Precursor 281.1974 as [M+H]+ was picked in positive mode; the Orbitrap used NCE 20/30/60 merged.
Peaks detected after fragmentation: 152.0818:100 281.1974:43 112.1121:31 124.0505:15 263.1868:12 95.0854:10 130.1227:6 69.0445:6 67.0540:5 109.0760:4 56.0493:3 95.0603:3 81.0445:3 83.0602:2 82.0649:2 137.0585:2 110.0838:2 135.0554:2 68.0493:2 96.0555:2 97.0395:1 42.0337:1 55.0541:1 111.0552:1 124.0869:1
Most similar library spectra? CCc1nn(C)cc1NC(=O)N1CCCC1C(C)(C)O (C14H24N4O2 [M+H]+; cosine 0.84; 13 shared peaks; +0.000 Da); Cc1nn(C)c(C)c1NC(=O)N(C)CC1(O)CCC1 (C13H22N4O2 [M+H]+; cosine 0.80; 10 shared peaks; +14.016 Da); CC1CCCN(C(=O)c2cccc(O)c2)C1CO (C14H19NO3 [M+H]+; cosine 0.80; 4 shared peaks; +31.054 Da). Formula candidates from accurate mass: C14H24N4O2 (+0.7 ppm), C11H25FN4O3 (-3.4 ppm), C9H25ClN8 (+3.8 ppm). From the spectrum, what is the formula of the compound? C14H24N4O2. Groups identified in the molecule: alcohol; urea; pyrazole. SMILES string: CCc1nn(C)cc1NC(=O)NCC1(O)CCCCC1.
